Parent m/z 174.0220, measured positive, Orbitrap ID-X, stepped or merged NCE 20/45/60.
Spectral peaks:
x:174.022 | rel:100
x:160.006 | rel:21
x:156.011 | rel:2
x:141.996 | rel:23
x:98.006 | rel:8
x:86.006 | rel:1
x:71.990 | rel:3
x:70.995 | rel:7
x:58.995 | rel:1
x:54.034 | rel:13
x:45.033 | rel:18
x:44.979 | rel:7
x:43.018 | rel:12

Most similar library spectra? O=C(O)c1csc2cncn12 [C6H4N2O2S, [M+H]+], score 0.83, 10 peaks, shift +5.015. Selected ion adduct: [M+H]+. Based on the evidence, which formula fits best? C6H7NO3S. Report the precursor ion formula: C6H8NO3S+. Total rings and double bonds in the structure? 4. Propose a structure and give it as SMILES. COCc1nc(C(=O)O)cs1.
